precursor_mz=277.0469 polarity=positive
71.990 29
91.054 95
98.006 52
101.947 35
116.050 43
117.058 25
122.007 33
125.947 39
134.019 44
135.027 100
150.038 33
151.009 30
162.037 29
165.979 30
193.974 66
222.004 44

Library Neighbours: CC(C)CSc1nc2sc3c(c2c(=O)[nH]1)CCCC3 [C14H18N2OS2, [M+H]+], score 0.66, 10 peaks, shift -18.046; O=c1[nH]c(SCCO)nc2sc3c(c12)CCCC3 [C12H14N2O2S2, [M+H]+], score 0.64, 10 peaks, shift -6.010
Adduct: [M+H]+
Candidate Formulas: C9H15ClF2O3S (-0.8 ppm), C13H12N2OS2 (+1.9 ppm), C10H8ClF3N4 (+2.4 ppm), C9H12N2O6S (-7.2 ppm); 59 CHNOPSFCl formulas within 10 ppm
Formula: C13H12N2OS2
Precursor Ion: C13H13N2OS2+
Smiles: C=C1Cn2c(nc3sc4c(c3c2=O)CCCC4)S1
Instrument: Bruker timsTOF Pro 2
Collision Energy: 60 eV
Ccs: 156.7
